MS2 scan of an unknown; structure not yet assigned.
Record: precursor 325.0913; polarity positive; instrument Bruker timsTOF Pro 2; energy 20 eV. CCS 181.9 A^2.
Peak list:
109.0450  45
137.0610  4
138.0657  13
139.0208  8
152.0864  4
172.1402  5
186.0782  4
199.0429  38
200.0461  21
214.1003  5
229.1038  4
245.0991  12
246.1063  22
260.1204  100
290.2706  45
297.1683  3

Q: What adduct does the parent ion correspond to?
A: [M+H]+
Q: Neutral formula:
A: C16H17FO4S
Q: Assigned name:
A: 1-[(2-fluorophenyl)methanesulfonyl]-4,5-dimethoxy-2-methylbenzene
Q: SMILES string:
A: COc1cc(C)c(S(=O)(=O)Cc2ccccc2F)cc1OC
